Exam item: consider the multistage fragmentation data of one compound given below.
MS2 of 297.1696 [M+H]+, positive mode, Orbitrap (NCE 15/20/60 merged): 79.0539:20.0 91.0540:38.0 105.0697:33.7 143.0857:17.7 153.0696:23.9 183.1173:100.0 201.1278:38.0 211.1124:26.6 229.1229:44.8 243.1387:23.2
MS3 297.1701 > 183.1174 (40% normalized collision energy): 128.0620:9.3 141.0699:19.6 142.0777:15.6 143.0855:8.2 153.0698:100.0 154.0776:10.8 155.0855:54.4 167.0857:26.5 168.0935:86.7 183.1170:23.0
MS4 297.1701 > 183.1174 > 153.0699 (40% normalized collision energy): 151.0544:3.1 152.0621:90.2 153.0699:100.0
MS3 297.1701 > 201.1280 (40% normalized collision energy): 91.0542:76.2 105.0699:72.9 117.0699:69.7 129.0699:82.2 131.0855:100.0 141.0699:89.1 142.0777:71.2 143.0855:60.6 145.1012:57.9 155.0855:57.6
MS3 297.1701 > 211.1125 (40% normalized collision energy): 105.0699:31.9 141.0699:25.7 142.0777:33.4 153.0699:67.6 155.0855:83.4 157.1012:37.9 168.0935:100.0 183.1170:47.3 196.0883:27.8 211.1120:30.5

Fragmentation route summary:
C16H25O5+ -(C2H10O5)-> C14H15+ -(C2H6)-> C12H9+
C16H25O5+ -(C2H8O4)-> C14H17O+
C16H25O5+ -(CH10O4)-> C15H15O+
MolecularFormula: C16H24O5. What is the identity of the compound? METHYL 2-[4-ETHENYL-2,6-DIHYDROXY-3-(3-HYDROXYPROP-1-EN-2-YL)-4-METHYLCYCLOHEXYL]PROP-2-ENOATE. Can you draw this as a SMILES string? C=CC1(C)CC(O)C(C(=C)C(=O)OC)C(O)C1C(=C)CO. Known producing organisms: Centaurea aspera.
